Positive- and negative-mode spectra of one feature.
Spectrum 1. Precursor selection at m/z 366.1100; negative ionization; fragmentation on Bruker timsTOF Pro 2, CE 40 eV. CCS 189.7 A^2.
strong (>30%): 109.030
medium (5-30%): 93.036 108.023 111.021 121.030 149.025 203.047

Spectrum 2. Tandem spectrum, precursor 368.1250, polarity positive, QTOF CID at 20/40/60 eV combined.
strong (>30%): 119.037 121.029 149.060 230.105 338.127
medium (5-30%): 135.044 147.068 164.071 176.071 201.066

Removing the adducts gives 367.1173 from 366.1100 as [M-H]-, 367.1177 from 368.1250 as [M+H]+.
FORMULA	C19H17N3O5
FRAGMENTS	from the [M+H]+ precursor, 149.060 C9H9O2+; 147.068 C9H9NO+; 135.044 C8H7O2+; 121.029 C7H5O2+; 119.037 C7H5NO+
SMILES	C(C)Oc1ccc(-c2nonc2NC(=O)C2COc3ccccc3O2)cc1
